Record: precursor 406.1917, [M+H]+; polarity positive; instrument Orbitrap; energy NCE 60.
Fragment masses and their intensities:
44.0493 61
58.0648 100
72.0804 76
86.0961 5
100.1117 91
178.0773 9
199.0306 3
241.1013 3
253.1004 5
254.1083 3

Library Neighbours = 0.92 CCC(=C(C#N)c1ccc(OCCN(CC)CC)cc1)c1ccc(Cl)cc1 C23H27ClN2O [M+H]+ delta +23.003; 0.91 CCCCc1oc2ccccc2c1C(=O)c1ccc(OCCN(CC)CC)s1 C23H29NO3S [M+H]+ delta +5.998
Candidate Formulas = C18H35Cl2F2NS (+2.2 ppm), C15H32FNO8S (+2.9 ppm), C26H28ClNO (-3.7 ppm), C11H23F4N9O3 (-3.9 ppm); 57 CHNOPSFCl formulas within 5 ppm
Formula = C26H28ClNO
Fragments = 178.0773 C14H10+, 100.1117 C6H14N+, 72.0804 C4H10N+, 58.0648 C3H8N+, 44.0493 C2H6N+
Name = Enclomiphene
Smiles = CCN(CC)CCOc1ccc(C(=C(Cl)c2ccccc2)c2ccccc2)cc1
